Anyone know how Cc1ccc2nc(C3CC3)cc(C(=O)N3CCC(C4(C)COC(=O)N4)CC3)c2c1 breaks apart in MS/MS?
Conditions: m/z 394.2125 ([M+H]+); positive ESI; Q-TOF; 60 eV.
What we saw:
**> 30 %** 167.0732, 182.0968, 183.1045, 184.1119
**5–30 %** 142.0659, 156.0811, 169.0879, 181.0888
**≤ 5 %** 115.0548, 154.0656, 180.0811, 210.0914, 212.1077
Ion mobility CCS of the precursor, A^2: 197.1
